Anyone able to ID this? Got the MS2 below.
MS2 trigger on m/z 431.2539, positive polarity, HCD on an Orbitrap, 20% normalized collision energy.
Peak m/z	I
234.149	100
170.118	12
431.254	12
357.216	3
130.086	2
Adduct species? [M+H]+
Neutral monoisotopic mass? 430.2468
Can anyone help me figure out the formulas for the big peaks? 357.216 C21H29N2O3+, 234.149 C14H20NO2+, 170.118 C9H16NO2+
Identify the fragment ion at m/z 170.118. C9H16NO2+
Neutral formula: C24H34N2O5
Rings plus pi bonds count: 9
Class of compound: Organic acids and derivatives > Carboxylic acids and derivatives > Amino acids, peptides, and analogues
What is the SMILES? CCOC(=O)C(CCc1ccccc1)NC(C)C(=O)N1C(C(=O)O)CC2CCCCC21
Give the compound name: trandolapril
